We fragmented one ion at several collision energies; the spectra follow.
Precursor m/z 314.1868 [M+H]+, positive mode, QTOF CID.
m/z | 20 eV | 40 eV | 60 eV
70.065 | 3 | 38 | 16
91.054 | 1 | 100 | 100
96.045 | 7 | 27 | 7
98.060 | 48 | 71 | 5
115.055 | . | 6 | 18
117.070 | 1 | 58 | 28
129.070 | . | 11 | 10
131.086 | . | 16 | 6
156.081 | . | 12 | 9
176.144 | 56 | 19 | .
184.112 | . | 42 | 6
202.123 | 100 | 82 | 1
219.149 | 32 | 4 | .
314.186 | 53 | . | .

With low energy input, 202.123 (C13H16NO+) is the prominent product ion; with high energy input, 91.054 (C7H7+) is.
Question: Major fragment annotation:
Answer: 219.149 C13H19N2O+, 202.123 C13H16NO+, 184.112 C13H14N+, 176.144 C12H18N+, 156.081 C11H10N+, 131.086 C10H11+, 129.070 C10H9+, 117.070 C9H9+
Question: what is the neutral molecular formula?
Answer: C18H23N3O2
Question: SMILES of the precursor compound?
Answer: Cc1ocnc1CNC(=O)N1CCCC1CCc1ccccc1
